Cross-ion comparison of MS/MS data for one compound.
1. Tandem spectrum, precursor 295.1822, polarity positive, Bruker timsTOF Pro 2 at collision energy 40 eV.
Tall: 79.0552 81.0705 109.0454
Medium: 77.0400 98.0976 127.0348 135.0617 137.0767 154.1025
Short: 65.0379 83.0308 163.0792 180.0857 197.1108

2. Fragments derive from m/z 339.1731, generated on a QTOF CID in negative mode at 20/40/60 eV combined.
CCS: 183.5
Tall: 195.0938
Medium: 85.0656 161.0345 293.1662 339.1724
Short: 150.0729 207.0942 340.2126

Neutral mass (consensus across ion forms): 294.1749 from 295.1822 as [M+H]+, 294.1749 from 339.1731 as [M+HCOO]-
FORMULA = C16H23FN2O2
FRAGMENTS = from the [M+H]+ precursor, 154.1025 C9H13FN+; 137.0767 C9H10F+; 135.0617 C9H8F+; 109.0454 C7H6F+; 81.0705 C6H9+
SMILES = O=C(NCCCc1cccc(F)c1)NCCC1(O)CCC1
NAME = 1-[3-(3-fluorophenyl)propyl]-3-[2-(1-hydroxycyclobutyl)ethyl]urea
